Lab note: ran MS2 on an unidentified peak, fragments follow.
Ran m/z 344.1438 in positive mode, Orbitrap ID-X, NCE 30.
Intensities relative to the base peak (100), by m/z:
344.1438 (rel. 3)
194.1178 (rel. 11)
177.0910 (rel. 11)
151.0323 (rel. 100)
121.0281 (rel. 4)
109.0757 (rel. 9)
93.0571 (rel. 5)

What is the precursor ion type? [M+H]+. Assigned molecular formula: C18H21N3O2S. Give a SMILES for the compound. CC(C)COc1ccc(C(=O)NC(=S)NCc2cccnc2)cc1.
